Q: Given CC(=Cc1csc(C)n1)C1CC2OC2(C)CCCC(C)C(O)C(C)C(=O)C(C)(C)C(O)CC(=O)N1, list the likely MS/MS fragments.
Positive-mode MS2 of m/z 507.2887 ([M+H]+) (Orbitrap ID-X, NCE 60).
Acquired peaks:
- tall: 67.0540, 81.0696, 107.0853, 109.1010, 126.0371 [C6H8NS+], 164.0529, 166.0687, 167.0639
